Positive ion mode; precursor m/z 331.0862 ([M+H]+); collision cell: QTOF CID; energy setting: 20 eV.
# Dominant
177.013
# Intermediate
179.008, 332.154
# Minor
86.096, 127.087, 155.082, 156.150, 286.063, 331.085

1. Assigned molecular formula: C15H14N4O3S
2. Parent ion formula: C15H15N4O3S+
3. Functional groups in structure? amide, imide, thiophene, pyrazole
4. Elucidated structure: O=C1CC(N(C(=O)c2cc(-c3cccs3)n[nH]2)C2CC2)C(=O)N1
